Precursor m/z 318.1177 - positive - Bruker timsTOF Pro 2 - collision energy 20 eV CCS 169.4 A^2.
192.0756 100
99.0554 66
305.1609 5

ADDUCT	[M+H]+
FORMULA	C12H14F3N5O2
PRECURSOR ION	C12H15F3N5O2+
FRAGMENTS	99.0554 C4H7N2O+
SMILES	Cc1cc(NC(=O)C(C)Nc2cnn(CC(F)(F)F)c2)on1
